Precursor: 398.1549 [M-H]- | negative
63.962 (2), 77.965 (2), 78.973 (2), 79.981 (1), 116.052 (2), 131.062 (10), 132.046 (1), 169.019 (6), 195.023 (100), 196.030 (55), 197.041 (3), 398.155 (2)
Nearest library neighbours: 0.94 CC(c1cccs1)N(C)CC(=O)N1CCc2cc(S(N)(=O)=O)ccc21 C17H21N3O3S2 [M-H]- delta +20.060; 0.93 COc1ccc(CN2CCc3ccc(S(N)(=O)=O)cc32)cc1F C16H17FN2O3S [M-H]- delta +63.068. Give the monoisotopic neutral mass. 399.1617. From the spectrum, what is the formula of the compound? C21H25N3O3S. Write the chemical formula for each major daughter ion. 196.030 C8H8N2O2S-; 195.023 C8H7N2O2S-; 131.062 C8H7N2-. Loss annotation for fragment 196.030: C13H16NO. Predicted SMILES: c1(S(N)(=O)=O)ccc2c(c1)CCN2C(=O)CN1CCCCCc2ccccc21. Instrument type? Bruker timsTOF Pro 2. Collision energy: 60 eV. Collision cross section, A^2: 196.0.
